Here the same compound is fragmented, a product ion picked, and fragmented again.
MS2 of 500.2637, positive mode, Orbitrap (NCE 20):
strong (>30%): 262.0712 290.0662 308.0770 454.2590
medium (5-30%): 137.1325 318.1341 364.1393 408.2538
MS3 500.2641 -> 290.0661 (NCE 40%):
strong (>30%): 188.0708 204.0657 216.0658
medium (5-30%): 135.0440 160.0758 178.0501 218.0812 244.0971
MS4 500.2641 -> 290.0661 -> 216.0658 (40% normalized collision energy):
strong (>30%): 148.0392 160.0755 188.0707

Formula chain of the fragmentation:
C28H38NO7+ -(C14H26O)-> C14H12NO6+ -(C2H2O3)-> C12H10NO3+
1. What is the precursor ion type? [M+H]+
2. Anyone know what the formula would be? C28H37NO7
3. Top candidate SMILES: CC(C)=CCCC(C)=CCCC(C)=CCc1c(O)cc2c(c1O)CN(C(CCC(=O)O)C(=O)O)C2=O
